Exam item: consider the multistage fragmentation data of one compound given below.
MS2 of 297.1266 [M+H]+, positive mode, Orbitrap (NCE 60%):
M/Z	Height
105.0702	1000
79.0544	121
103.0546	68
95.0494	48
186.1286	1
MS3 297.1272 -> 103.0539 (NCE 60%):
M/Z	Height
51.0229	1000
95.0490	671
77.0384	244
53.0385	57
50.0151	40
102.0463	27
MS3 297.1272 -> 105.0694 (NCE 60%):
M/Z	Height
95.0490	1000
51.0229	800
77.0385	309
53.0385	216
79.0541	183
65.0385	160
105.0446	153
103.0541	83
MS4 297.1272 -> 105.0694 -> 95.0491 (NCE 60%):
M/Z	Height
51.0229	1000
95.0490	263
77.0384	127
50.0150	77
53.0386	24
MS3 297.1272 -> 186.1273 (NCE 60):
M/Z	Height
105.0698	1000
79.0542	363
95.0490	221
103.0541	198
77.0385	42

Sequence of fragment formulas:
C14H21N2O3S+ -(C6H14N2O3S)-> C8H7+
C14H21N2O3S+ -(C6H12N2O3S)-> C8H9+
C14H21N2O3S+ -(CH5NO3S)-> C13H16N+
{"formula": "C14H20N2O3S", "smiles": "c1(C)cccc(CNC2(C(N)=O)CCS(=O)(=O)CC2)c1"}
